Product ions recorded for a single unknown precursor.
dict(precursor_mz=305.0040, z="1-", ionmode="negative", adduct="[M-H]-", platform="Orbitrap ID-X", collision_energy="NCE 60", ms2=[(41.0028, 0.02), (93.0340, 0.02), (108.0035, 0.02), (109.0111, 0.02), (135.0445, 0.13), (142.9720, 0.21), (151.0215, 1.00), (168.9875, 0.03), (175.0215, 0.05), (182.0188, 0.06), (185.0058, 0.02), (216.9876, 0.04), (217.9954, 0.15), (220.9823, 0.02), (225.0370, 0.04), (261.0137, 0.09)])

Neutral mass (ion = [M-H]-): 305.0040 + 1.0073 = 306.0113 Da.
Neutral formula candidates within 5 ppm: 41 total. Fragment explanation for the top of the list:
C14H11O4PS -0.9 ppm, 100%
C15H11ClO3S -1.5 ppm, 100%
C9H12ClN4O2PS +1.8 ppm, 93%
C6H13ClFN4O3PS -1.9 ppm, 100%
C11H12FO5PS -4.7 ppm, 95%
Tied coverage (C15H11ClO3S / C14H11O4PS). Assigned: C15H11ClO3S | -1.5 ppm | RDBE 10
Major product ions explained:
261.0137 C14H10ClOS-, loss of carbon dioxide (CO2)
217.9954 C12H7ClS-, loss of C3H3O3
182.0188 C12H6S-, loss of C3H4ClO3
151.0215 C8H7OS-, loss of C7H3ClO2
142.9720 C6H4ClS-, loss of C9H6O3
For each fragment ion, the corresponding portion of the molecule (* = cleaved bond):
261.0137 *c1cc(Cl)ccc1Sc1ccc(C(C)=O)cc1
217.9954 *c1ccc(Sc2ccc(Cl)cc2*)cc1
151.0215 *Sc1ccc(C(C)=O)cc1
142.9720 *Sc1ccc(Cl)cc1*
Output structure c1cc(C(C)=O)ccc1Sc1ccc(Cl)cc1C(=O)O, formula C15H11ClO3S.
